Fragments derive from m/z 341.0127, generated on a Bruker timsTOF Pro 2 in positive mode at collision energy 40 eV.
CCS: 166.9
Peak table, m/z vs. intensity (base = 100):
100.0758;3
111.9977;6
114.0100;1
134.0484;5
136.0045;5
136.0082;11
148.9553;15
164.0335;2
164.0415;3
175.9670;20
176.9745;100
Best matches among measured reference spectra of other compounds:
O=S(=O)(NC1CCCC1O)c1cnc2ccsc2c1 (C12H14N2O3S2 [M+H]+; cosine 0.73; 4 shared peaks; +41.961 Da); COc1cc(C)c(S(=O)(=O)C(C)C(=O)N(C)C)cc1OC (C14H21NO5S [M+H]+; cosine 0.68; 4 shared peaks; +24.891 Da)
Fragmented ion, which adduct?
[M+H]+
Which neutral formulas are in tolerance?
C11H14Cl2N2O4S (+0.9 ppm), C18HF5N2 (-1.7 ppm), C11H8ClF3N2O5 (-5.8 ppm), C12H8F4O5S (+7.5 ppm); 125 CHNOPSFCl formulas within 10 ppm
What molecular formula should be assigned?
C11H14Cl2N2O4S
Top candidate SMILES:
O=S(=O)(Nc1cc(O)c(Cl)cc1Cl)N1CCCOCC1
Compound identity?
N-(2,4-dichloro-5-hydroxyphenyl)-1,4-oxazepane-4-sulfonamide
